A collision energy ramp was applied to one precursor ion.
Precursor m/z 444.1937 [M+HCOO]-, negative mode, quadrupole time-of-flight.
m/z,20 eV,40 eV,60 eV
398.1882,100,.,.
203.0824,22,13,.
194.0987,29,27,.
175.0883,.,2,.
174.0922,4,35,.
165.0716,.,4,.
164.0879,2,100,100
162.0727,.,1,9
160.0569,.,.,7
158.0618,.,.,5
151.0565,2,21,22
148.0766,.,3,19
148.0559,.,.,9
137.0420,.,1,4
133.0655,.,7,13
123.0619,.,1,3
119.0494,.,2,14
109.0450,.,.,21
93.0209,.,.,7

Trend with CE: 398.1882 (C22H25FN3O3-) dominant early, 164.0879 (C10H11FN-) dominant late.
FRAGMENTS: 398.1882 C22H25FN3O3-, 203.0824 C11H11N2O2-, 194.0987 C11H13FNO-, 174.0922 C11H12NO-, 164.0879 C10H11FN-, 151.0565 C9H8FO-, 148.0766 C9H10NO-, 133.0655 C9H9O-
FORMULA: C22H26FN3O3
SMILES: Cc1cc(C2CN(C(=O)NCc3ccnc(OCC4CC4)c3)CCO2)ccc1F
NAME: N-{[2-(cyclopropylmethoxy)pyridin-4-yl]methyl}-2-(4-fluoro-3-methylphenyl)morpholine-4-carboxamide
